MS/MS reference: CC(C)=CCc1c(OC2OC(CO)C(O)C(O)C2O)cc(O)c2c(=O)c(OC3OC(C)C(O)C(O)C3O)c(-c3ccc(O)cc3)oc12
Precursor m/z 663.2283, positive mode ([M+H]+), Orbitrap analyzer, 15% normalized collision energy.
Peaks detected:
# large, over 30%
355.1173 517.1696
# medium, 5 to 30%
71.0489 85.0281 129.0543 299.0551
# small, up to 5%
147.0649
